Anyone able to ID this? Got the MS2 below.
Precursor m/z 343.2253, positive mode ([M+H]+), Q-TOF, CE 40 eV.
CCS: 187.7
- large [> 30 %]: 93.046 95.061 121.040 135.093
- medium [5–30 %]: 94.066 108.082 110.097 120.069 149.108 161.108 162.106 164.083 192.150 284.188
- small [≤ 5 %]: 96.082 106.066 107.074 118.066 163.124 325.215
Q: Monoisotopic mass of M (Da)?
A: 342.2168
Q: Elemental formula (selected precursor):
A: C18H27N6O+
Q: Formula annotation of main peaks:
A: 284.188 C16H22N5+; 192.150 C11H18N3+; 164.083 C8H10N3O+; 161.108 C10H13N2+; 135.093 C8H11N2+; 121.040 C6H5N2O+; 95.061 C5H7N2+; 93.046 C5H5N2+
Q: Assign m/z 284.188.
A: C16H22N5+
Q: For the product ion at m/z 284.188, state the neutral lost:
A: C2H5NO
Q: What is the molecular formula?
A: C18H26N6O
Q: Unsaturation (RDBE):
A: 9
Q: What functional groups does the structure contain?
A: amide; tertiary amine; piperidine; pyrazole
Q: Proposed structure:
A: Cc1cnc(C(=O)N(C)CC2CCCN(C)C2c2cnn(C)c2)cn1
